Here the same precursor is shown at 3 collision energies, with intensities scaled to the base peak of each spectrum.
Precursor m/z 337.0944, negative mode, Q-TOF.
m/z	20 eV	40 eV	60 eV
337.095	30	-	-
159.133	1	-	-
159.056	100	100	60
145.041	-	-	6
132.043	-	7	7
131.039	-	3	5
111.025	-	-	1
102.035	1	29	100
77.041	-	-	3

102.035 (C7H4N-) becomes the base peak at high energy, while 159.056 (C9H7N2O-) holds that role at low energy.
ADDUCT: [M-H]-
FRAGMENTS: 159.056 C9H7N2O-, 102.035 C7H4N-
FORMULA: C17H14N4O4
NAME: N-(2-methyl-3-nitrophenyl)-2-(4-oxo-3,4-dihydrophthalazin-1-yl)acetamide
SMILES: Cc1c(NC(=O)Cc2n[nH]c(=O)c3ccccc23)cccc1[N+](=O)[O-]
